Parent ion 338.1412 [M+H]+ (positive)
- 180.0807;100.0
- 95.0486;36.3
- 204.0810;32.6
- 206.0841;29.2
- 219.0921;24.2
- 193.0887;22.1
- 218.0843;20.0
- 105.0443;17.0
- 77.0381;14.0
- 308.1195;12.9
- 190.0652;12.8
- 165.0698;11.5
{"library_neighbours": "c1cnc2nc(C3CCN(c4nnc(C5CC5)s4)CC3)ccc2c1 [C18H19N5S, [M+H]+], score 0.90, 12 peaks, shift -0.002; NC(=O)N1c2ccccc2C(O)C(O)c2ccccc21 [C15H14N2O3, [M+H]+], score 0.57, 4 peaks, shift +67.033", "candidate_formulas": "C11H24N5O3PS (+0.5 ppm), C17H23NO4S (-2.5 ppm), C21H15N5 (+3.5 ppm), C15H22F3NO2S (+4.7 ppm); 26 CHNOPSFCl formulas within 5 ppm", "formula": "C21H15N5", "fragments": "219.0921 C15H11N2+; 218.0843 C15H10N2+; 204.0810 C15H10N+; 77.0381 C6H5+", "rdbe": "17", "smiles": "c1ccc(-c2nn(-c3ccccc3)cc2-n2nnc3ccccc32)cc1", "instrument": "Orbitrap ID-X", "collision_energy": "NCE 60"}
